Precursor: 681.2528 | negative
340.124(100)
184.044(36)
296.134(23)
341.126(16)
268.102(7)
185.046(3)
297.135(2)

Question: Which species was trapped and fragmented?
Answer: [2M-H]-
Question: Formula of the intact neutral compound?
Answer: C16H23NO5S
Question: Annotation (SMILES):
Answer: Cc1ccc(S(=O)(=O)NCCCC2(O)CCC2)c(C)c1C(=O)O
Question: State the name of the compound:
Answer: 3-{[3-(1-hydroxycyclobutyl)propyl]sulfamoyl}-2,6-dimethylbenzoic acid
Question: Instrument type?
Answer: Bruker timsTOF Pro 2
Question: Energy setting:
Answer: stepped 20/40/60 eV
Question: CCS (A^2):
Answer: 246.4
